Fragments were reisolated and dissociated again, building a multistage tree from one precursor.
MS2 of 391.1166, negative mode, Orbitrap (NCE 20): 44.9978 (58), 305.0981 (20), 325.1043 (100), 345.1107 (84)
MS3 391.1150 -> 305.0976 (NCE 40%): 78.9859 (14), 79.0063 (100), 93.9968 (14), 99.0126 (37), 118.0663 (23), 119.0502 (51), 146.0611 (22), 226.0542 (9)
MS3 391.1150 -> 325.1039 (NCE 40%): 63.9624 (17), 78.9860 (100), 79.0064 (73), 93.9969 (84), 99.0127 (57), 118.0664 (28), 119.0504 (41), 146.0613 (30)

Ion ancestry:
C13H22F3N2O6S- -(CH4F2O2)-> C12H18FN2O4S-
C13H22F3N2O6S- -(CH3FO2)-> C12H19F2N2O4S-
How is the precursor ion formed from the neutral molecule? [M+HCOO]-. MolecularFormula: C12H21F3N2O4S. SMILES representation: COC1(CNC(=O)CCC(F)(F)F)CCN(S(C)(=O)=O)CC1.
